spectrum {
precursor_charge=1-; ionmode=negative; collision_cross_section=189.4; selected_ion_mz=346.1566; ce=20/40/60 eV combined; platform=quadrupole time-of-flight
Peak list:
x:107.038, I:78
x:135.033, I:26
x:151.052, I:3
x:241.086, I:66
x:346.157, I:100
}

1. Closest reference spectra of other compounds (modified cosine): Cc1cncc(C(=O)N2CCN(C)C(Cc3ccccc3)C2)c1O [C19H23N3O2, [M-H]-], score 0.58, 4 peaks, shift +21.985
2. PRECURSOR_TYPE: [M-H]-
3. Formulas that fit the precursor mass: C21H21N3O2 (+1.4 ppm), C19H26NO3P (-3.3 ppm), C11H27F2N5OS2 (+3.9 ppm), C15H23F2N3O4 (-5.1 ppm), C14H26FN5S2 (+7.2 ppm); 51 CHNOPSFCl formulas within 10 ppm
4. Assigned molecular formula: C21H21N3O2
5. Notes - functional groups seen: amide, benzene ring, pyridine
6. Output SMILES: C(c1ccc(C)cc1)C(NC(=O)c1c[nH]c(C)cc1=O)c1cccnc1
